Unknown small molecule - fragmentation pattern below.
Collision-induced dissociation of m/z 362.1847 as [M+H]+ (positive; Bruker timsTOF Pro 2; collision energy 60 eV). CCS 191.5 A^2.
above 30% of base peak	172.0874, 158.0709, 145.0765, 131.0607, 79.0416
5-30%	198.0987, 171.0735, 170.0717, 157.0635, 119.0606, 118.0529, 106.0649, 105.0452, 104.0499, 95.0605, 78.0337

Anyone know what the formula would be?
C18H19N9
Annotated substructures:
aniline nitrogen, pyridine, pyrazole
Q: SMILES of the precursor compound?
CC1(C)Cc2c(cnn2-c2ccncc2)CN(c2nccn3nnnc23)C1
